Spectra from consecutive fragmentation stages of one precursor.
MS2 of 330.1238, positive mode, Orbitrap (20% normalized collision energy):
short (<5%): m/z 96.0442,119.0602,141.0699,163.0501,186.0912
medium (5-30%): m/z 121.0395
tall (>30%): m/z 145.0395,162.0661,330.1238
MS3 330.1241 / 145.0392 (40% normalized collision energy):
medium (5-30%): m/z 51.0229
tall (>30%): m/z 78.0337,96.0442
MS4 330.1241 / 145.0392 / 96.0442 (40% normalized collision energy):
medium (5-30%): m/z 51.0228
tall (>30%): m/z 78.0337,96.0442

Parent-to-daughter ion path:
C20H16N3O2+, minus C12H11NO gives C8H5N2O+
Adduct	[M+H]+
Formula	C20H15N3O2
Smiles	O=C(Cc1cccc2ccccc12)Nc1cc(-c2ccccn2)no1
Name	2-(NAPHTHALEN-1-YL)-N-[3-(PYRIDIN-2-YL)-1,2-OXAZOL-5-YL]ACETAMIDE
